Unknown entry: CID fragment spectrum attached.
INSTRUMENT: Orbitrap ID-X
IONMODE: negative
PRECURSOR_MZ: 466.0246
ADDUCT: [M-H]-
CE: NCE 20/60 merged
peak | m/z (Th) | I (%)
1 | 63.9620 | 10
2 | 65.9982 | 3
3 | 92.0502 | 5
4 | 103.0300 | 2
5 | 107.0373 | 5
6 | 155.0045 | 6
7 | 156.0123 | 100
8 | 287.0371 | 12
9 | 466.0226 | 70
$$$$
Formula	C20H13ClF3N3O3S
Smiles	N#Cc1cc(NS(=O)(=O)c2ccc(N)cc2)ccc1Oc1ccc(Cl)c(C(F)(F)F)c1
Name	Lp-PLA2-IN-3
